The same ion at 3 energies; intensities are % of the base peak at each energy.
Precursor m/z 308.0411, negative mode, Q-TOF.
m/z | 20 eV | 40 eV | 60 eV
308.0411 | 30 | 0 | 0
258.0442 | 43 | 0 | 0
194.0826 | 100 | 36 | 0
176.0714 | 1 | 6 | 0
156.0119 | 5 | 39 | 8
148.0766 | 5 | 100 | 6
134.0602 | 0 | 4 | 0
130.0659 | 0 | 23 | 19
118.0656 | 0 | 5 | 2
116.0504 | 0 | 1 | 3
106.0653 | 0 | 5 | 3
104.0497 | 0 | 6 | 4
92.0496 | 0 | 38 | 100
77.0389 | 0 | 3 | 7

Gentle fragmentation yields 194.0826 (C10H12NO3-) as the main ion, while stronger fragmentation makes 92.0496 (C6H6N-) the main ion.
Adduct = [M-H]-
Formula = C11H13F2NO5S
Smiles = CC(O)(CNc1ccccc1S(=O)(=O)C(F)F)C(=O)O
